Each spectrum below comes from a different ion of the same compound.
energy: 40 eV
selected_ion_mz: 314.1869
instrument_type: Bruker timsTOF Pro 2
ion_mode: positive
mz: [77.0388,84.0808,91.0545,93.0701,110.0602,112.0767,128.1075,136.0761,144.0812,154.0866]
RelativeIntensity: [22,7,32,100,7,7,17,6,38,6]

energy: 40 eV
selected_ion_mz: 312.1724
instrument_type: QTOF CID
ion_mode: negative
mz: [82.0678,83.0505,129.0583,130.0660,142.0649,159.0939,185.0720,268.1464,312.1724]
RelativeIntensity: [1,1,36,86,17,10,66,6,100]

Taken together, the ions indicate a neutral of 313.1796 from 314.1869 as [M+H]+; 313.1797 from 312.1724 as [M-H]-.
{"formula": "C18H23N3O2", "fragments": "from the [M+H]+ precursor, 144.0812 C10H10N+; 128.1075 C7H14NO+; 93.0701 C7H9+; 91.0545 C7H7+; 77.0388 C6H5+", "smiles": "O=C(NCCc1ccc2[nH]ccc2c1)N1C2CCC1CC(O)C2"}
